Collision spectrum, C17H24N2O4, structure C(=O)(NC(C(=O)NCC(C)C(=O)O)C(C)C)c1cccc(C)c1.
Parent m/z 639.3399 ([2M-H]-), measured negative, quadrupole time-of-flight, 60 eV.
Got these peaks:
> 30 %: m/z 233.129
5–30 %: m/z 102.056, 216.103, 319.167
≤ 5 %: m/z 190.075, 190.124, 215.119
CCS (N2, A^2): 248.2
